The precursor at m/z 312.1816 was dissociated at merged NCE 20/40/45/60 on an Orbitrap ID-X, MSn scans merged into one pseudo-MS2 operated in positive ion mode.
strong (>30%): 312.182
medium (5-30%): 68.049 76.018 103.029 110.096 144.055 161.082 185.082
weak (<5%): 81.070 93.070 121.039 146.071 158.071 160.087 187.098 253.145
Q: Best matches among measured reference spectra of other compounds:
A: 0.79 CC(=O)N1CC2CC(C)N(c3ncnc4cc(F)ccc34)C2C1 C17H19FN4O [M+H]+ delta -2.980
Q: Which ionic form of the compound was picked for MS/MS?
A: [M+H]+
Q: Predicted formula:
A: C17H21N5O
Q: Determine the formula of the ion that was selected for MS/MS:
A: C17H22N5O+
Q: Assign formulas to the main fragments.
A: 253.145 C15H17N4+; 185.082 C10H9N4+; 161.082 C8H9N4+; 146.071 C8H8N3+; 144.055 C8H6N3+; 110.096 C7H12N+; 76.018 C5H2N+; 68.049 C4H6N+
Q: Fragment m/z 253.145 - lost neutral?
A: C2H5NO
Q: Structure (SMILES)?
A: n1c(C)nc(N2C(C)CC3CN(C(C)=O)CC32)c2ccncc12
